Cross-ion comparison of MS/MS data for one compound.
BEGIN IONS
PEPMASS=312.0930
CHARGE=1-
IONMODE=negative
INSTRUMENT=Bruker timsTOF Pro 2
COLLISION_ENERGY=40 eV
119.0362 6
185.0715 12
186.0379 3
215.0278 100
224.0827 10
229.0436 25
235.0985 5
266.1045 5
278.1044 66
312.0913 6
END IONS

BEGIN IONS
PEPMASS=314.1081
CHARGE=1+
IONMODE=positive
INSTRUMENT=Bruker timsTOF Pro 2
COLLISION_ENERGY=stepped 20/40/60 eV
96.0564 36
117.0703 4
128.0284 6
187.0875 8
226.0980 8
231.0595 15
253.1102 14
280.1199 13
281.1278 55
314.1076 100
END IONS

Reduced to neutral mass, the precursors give 313.1003 from 312.0930 as [M-H]-; 313.1008 from 314.1081 as [M+H]+.
formula	C15H15N5OS
fragments	from the [M-H]- precursor, 229.0436 C12H9N2OS-, 215.0278 C11H7N2OS-, 185.0715 C11H9N2O-
smiles	Cc1c(-c2ccccc2)[nH]c(SCc2ncnn2C)nc1=O
